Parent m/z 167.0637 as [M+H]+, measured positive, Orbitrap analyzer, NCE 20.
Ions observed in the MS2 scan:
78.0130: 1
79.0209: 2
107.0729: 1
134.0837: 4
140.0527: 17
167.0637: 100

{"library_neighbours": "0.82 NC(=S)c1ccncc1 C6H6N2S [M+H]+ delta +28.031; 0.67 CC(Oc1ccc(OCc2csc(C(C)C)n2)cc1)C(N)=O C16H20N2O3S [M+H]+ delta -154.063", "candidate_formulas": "C8H10N2S (-0.3 ppm), C7H12ClFO (+2.1 ppm), C6H12FO2P (+3.2 ppm)", "formula": "C8H10N2S", "precursor_ion": "C8H11N2S+", "class": "Pyridines and derivatives", "smiles": "CCc1cc(C(=N)S)ccn1", "name": "ethionamide"}
